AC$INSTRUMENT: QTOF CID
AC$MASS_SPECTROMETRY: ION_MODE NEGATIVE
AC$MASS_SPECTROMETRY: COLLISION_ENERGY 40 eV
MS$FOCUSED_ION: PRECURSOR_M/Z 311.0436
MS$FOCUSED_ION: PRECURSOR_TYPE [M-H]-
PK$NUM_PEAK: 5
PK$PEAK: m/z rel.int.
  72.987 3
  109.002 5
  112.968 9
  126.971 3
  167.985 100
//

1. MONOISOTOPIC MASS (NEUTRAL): 312.0504
2. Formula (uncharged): C9H11F3N4O3S
3. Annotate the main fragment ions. 167.985 C3HF3N3S-
4. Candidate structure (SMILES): C(O)C1(NC(=O)Nc2nnc(C(F)(F)F)s2)CCOC1
